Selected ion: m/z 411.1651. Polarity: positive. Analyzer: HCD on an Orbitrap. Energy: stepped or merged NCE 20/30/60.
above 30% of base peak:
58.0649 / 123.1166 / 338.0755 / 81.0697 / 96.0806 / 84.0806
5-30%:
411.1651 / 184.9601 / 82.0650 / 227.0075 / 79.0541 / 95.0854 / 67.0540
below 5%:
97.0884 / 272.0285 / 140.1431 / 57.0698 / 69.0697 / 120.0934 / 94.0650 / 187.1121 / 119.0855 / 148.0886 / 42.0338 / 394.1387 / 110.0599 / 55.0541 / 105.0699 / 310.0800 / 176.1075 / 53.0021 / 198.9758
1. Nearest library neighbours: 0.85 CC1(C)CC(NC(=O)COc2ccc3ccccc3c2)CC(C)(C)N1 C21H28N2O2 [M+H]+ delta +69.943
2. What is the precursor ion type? [M+H]+
3. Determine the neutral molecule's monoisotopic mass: 410.1569
4. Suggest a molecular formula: C20H31BrN2O2
5. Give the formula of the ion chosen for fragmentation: C20H32BrN2O2+
6. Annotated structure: CC(C)c1ccc(OCC(=O)NC2CC(C)(C)NC(C)(C)C2)c(Br)c1
